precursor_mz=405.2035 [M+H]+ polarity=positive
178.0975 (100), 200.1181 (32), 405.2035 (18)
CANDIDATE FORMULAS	C22H24N6O2 (+0.4 ppm), C14H28N8O4S (+2.0 ppm), C13H31Cl2FN8O (-4.9 ppm); 57 CHNOPSFCl formulas within 5 ppm
FORMULA	C22H24N6O2
PRECURSOR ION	C22H25N6O2+
FRAGMENTS	200.1181 C12H14N3+, 178.0975 C9H12N3O+
SMILES	Cn1nc2c(c1NC(=O)C(=O)N1CCc3c(cnn3-c3ccccc3)C1)CCCC2
INSTRUMENT	Orbitrap ID-X
COLLISION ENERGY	NCE 20%
